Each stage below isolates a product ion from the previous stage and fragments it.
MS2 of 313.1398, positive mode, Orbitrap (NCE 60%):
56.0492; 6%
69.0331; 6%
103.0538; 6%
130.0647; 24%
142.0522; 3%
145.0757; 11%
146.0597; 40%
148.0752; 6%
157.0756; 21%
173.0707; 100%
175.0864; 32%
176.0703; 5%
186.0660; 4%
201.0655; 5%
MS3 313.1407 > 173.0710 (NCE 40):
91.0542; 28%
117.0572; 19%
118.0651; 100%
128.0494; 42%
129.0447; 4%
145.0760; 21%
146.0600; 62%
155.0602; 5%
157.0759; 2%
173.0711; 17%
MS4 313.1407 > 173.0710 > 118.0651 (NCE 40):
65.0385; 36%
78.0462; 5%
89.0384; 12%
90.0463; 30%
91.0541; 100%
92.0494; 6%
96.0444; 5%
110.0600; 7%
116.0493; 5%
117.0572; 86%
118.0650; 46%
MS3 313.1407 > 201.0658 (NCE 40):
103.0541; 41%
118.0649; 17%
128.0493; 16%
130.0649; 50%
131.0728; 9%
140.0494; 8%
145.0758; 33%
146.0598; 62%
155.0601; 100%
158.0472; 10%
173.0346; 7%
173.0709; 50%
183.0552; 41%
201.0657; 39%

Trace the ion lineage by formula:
C15H17N6O2+ -(C5H8N4O)-> C10H9N2O+ -(C2HNO)-> C8H8N+
C15H17N6O2+ -(C4H8N4)-> C11H9N2O2+
What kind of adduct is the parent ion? [M+H]+. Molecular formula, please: C15H16N6O2. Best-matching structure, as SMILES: Cc1cc(=O)[nH]c2cc(NC(=O)CCCn3cnnn3)ccc12.
